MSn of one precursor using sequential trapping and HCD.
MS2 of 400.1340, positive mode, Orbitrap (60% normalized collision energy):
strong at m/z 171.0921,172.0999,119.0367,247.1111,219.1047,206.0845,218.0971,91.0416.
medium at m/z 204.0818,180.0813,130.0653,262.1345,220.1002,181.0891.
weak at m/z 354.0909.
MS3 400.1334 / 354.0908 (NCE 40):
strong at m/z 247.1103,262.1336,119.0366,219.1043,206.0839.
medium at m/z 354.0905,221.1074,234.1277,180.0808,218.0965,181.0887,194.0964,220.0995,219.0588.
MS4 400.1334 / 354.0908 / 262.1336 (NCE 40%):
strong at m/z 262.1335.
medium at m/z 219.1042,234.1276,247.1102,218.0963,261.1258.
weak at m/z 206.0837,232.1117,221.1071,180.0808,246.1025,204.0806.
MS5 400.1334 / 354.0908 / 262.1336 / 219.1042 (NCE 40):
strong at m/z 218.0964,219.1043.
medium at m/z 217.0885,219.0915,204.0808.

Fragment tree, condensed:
C20H22N3O4S+, minus C2H6O gives C18H16N3O3S+
1. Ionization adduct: [M+H]+
2. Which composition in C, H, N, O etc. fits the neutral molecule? C20H21N3O4S
3. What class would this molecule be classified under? Organoheterocyclic compounds > Azoles > Pyrazoles
4. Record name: ETHYL 3-[2-METHYL-5-(3-METHYL-1H-PYRAZOL-5-YL)BENZENESULFONAMIDO]BENZOATE
5. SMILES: CCOC(=O)c1cccc(NS(=O)(=O)c2cc(-c3cc(C)[nH]n3)ccc2C)c1
